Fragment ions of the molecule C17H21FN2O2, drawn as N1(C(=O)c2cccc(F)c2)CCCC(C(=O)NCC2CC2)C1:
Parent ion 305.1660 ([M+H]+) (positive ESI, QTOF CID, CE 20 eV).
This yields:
|Mass|Relative|
|-----|-----|
|123.025|333|
|165.140|43|
|166.123|37|
|206.099|203|
|233.109|59|
|234.093|831|
|251.120|64|
|287.156|47|
|305.166|999|
CCS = 173.7
